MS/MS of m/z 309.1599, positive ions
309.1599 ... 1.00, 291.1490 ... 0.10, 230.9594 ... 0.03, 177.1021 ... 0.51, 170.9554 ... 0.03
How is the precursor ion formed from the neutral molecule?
[M+H]+
Enter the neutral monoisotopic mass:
308.1525
Possible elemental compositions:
C19H20N2O2 (+0.5 ppm), C14H20F4N2O (+4.7 ppm), C17H25O3P (-4.9 ppm); 14 CHNOPSFCl formulas within 5 ppm
What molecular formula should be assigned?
C19H20N2O2
Give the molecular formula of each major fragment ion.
291.1490 C19H19N2O+, 177.1021 C10H13N2O+
Please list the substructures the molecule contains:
amide, lactam, benzene ring
Predicted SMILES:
O=C(CCc1ccccc1)Nc1cccc(N2CCCC2=O)c1
Which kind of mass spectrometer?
Orbitrap ID-X
Which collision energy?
20% (normalized)
